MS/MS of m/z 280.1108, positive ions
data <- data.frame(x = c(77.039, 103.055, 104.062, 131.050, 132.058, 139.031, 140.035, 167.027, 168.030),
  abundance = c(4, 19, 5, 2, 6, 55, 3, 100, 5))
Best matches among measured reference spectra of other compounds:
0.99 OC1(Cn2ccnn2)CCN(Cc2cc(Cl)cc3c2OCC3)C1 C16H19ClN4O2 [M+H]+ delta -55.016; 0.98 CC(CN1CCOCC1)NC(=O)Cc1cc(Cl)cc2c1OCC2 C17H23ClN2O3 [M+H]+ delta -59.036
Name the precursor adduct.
[M+H]+
Neutral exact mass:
279.1026
Anyone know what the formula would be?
C15H18ClNO2
Precursor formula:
C15H19ClNO2+
What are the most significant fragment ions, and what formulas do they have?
167.027 C9H8ClO+; 139.031 C8H8Cl+; 103.055 C8H7+; 77.039 C6H5+
Q: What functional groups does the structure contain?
amide, benzene ring, aryl chloride
Name:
N-[(5-chloro-2,3-dihydro-1-benzofuran-7-yl)methyl]-2-cyclobutylacetamide
Compound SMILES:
O=C(CC1CCC1)NCc1cc(Cl)cc2c1OCC2
MS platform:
Bruker timsTOF Pro 2
Energy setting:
40 eV
